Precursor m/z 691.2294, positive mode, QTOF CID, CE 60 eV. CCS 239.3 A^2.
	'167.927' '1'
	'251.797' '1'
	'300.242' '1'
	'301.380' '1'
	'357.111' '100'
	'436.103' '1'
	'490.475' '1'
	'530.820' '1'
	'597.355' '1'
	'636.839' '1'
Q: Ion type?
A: [2M+Na]+
Q: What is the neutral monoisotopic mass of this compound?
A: 334.1212
Q: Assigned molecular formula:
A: C14H18N6O2S
